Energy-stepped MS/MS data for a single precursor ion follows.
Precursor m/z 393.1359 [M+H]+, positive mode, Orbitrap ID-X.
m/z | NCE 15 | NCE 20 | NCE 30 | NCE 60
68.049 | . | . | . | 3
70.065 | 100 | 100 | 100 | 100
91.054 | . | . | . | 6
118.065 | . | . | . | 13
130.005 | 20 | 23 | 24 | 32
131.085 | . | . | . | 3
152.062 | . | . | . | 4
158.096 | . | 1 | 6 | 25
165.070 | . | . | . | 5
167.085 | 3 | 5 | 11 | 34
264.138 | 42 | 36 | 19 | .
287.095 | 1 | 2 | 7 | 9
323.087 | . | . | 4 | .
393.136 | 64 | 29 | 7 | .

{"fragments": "264.138 C18H18NO+; 167.085 C13H11+; 158.096 C11H12N+; 130.005 C5H5ClNO+; 118.065 C8H8N+; 70.065 C4H8N+", "formula": "C23H21ClN2O2", "smiles": "O=C(C(c1ccccc1)c1ccccc1)N1CCC(Oc2ccncc2Cl)C1"}
